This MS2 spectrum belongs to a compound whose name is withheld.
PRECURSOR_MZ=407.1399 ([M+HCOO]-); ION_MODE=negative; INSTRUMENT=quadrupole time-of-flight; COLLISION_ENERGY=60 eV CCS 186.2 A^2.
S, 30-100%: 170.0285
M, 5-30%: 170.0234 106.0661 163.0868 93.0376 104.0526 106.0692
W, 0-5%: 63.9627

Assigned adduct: [M+HCOO]-. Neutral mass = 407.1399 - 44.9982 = 362.1417 Da.
Of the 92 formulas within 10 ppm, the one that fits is C17H22N4O3S (+1.2 ppm, RDBE 9).
Which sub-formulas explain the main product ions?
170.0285 C7H8NO2S-, loss of C11H15N3O3
106.0661 C7H8N-, loss of C11H15N3O5S
63.9627 O2S-, loss of C18H23N4O3
Fragment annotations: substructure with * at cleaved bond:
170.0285 *c1ccc(S(=O)(=O)N(*)C)cc1
So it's CNC(=O)c1ccc(S(=O)(=O)N(C)Cc2cn3c(n2)CCCC3)cc1, which fits C17H22N4O3S.
